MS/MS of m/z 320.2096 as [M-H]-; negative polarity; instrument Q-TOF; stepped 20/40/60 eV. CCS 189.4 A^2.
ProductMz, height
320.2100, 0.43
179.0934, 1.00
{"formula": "C16H27N5O2", "fragments": "179.0934 C8H11N4O-", "groups": "urea; pyrrolidine", "smiles": "CC(C)(C)c1nc(CNC(=O)N2CCC3(CCOCC3)C2)n[nH]1"}
